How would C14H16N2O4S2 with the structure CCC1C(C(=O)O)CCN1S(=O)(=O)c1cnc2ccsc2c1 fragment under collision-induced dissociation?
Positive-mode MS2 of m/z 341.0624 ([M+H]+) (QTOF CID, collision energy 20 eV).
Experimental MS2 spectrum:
136.022	0.07 = C7H6NS+
142.087	0.98 = C7H12NO2+
152.017	0.04
199.984	0.17 = C7H6NO2S2+
341.063	1.00 = C14H17N2O4S2+
